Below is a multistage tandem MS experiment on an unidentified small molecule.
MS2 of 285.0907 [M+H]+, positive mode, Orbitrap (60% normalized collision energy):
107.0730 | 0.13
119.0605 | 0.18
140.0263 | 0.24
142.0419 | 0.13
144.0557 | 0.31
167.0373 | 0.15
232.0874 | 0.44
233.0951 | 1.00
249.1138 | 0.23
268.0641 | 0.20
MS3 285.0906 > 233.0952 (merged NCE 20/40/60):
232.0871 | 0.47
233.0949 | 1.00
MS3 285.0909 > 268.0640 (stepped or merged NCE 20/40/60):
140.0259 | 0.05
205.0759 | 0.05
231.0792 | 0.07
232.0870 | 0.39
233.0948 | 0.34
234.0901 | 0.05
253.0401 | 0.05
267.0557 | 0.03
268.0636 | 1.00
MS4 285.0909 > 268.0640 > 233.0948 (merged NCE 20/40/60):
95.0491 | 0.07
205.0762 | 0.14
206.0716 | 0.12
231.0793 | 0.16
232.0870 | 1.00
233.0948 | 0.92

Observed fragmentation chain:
C15H14ClN4+ -(ClH3N)-> C15H11N3+
C15H14ClN4+ -(H3N)-> C15H11ClN3+ -(Cl)-> C15H11N3+
Formula: C15H13ClN4
Class: Diazanaphthalenes / Benzodiazines
Smiles: n1c(Nc2ccc(C)c(Cl)c2)nc(N)c2ccccc12
Name: RPW-24
